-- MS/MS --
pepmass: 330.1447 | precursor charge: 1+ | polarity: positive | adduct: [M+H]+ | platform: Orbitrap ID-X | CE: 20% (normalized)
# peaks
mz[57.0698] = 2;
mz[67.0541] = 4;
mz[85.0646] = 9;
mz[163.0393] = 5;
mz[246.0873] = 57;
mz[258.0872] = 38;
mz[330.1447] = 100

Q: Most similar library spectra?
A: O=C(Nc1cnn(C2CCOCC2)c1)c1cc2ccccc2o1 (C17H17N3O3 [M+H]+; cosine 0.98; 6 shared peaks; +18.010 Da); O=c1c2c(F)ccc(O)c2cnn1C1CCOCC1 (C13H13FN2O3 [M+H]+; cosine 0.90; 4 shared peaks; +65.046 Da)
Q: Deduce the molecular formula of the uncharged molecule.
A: C17H19N3O4
Q: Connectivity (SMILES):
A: COC(=O)c1ccc(C(=O)Nc2cnn(C3CCOCC3)c2)cc1
